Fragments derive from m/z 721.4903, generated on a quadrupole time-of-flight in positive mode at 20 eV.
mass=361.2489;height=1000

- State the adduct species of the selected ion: [2M+H]+
- Which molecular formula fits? C21H32N2O3
- Fragment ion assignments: 361.2489 C21H33N2O3+
